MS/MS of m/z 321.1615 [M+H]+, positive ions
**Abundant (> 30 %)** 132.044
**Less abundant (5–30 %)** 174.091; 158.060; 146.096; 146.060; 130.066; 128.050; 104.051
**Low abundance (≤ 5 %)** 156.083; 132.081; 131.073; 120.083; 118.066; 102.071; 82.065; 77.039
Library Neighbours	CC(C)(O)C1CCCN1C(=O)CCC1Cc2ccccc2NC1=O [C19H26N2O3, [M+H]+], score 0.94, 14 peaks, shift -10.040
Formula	C17H21FN2O3
Smiles	O=C1Nc2ccccc2CC1CCC(=O)N1CC(F)CC1CO
Instrument	Bruker timsTOF Pro 2
Collision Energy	60 eV
Ccs	172.0
